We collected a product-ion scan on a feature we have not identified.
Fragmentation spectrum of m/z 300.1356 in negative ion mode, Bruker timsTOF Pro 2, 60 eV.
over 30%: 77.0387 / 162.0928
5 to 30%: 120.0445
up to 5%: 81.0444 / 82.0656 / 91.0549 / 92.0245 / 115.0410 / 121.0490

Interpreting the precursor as [M-H]- gives M = 300.1356 + 1.0073, i.e. 301.1429 Da.
Of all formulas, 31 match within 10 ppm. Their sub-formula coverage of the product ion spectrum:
C16H19N3O3 +0.8 ppm, 100%
C13H20FN3O4 -3.0 ppm, 100%
C10H20N7O2P +4.2 ppm, 100%
C9H16FN9O2 +5.9 ppm, 100%
C12H15N9O +9.7 ppm, 97%
Fragments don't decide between C16H19N3O3 and C13H20FN3O4 here. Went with C16H19N3O3 (+0.8 ppm, RDBE 9).
Taking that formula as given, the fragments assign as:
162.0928 C10H12NO-, loss of C6H6N2O2
120.0445 C7H6NO-, loss of C9H12N2O2
91.0549 C7H7-, loss of C9H11N3O3
82.0656 C5H8N-, loss of C11H10N2O3
81.0444 C4H5N2-, loss of C12H13NO3
77.0387 C6H5-, loss of C10H13N3O3
The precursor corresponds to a C16H19N3O3 species with structure CC(C)N(Cc1cnn(C)c1)C(=O)c1cccc(C(=O)O)c1.
